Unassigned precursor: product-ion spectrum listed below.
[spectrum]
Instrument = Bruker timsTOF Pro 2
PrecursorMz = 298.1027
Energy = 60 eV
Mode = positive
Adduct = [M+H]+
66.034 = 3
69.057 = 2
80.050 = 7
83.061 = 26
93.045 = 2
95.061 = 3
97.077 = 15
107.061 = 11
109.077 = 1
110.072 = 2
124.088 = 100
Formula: C13H16FN3O2S
Smiles: Cc1ccc(F)c(S(=O)(=O)Nc2c(C)c(C)nn2C)c1
